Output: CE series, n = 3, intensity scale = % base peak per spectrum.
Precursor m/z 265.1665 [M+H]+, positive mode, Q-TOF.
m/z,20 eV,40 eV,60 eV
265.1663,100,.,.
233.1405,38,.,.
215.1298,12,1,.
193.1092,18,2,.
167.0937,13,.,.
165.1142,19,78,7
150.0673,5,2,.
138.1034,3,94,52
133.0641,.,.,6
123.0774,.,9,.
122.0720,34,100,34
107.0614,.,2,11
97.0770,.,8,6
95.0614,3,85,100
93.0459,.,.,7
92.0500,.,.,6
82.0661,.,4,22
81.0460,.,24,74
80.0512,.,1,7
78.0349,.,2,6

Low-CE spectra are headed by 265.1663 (C13H21N4O2+); high-CE spectra are headed by 95.0614 (C5H7N2+).
1. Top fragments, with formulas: 233.1405 C12H17N4O+, 215.1298 C12H15N4+, 193.1092 C9H13N4O+, 167.0937 C7H11N4O+, 165.1142 C8H13N4+, 122.0720 C6H8N3+, 107.0614 C6H7N2+, 95.0614 C5H7N2+
2. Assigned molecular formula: C13H20N4O2
3. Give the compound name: N-[(1R,2S)-2-(methoxymethyl)cyclobutyl]-6-methyl-2-(methylamino)pyrimidine-4-carboxamide
4. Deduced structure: CNc1nc(C)cc(C(=O)NC2CCC2COC)n1
